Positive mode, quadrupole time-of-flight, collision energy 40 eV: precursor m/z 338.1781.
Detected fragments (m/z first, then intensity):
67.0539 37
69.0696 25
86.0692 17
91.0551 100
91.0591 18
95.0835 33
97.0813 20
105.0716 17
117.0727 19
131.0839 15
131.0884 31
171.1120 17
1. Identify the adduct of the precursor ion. [M+H]+
2. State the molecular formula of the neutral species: C18H27NO3S
3. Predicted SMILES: C1(S(=O)(=O)NCC2CCC(c3ccccc3)CC2)CCOCC1
4. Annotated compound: N-[(4-phenylcyclohexyl)methyl]oxane-4-sulfonamide
